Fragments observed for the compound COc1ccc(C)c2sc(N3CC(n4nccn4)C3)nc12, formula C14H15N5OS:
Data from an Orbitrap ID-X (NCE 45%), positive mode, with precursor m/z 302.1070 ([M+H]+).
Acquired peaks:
strong (>30%): 192.0349 207.0585 [C10H11N2OS+] 217.0430 [C11H9N2OS+]
medium (5-30%): 62.0181 218.0508 233.0743 [C12H13N2OS+] 302.1073 [C14H16N5OS+]
weak (<5%): 165.0242 [C8H7NOS+] 178.0320 [C9H8NOS+] 180.0477 [C9H10NOS+] 191.0399 [C10H9NOS+] 219.0585 [C11H11N2OS+]
